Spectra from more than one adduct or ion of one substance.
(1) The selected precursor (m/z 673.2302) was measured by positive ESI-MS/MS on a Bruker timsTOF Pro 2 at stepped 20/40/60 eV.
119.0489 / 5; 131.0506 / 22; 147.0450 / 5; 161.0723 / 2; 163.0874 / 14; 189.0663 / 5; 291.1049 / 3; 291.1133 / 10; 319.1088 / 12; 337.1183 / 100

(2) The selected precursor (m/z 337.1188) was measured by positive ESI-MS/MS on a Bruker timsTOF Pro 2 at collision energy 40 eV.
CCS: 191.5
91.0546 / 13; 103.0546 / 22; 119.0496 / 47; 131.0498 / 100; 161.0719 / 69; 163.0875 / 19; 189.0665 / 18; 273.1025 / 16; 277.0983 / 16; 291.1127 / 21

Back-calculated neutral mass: 336.1115 from 673.2302 as [2M+H]+; 336.1115 from 337.1188 as [M+H]+.
Molecular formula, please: C19H16N2O4
Major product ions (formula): from the [M+H]+ precursor, 291.1127 C18H15N2O2+, 161.0719 C9H9N2O+, 131.0498 C9H7O+, 119.0496 C8H7O+, 103.0546 C8H7+
Putative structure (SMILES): O=C1CCc2cc(NC(=O)C3Cc4ccccc4C(=O)O3)ccc2N1
